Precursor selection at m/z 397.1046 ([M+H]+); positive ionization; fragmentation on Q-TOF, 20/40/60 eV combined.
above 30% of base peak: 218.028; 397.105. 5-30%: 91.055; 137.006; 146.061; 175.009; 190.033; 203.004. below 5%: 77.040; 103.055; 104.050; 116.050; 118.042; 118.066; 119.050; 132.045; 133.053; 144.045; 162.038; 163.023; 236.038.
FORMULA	C21H20N2O2S2
GROUPS	amide; methoxy; thioether; benzene ring; thiazole
NAME	5-[2-(2-methoxyphenyl)-1,3-thiazole-4-carbonyl]-3-methyl-2,3,4,5-tetrahydro-1,5-benzothiazepine
SMILES	COc1ccccc1-c1nc(C(=O)N2CC(C)CSc3ccccc32)cs1
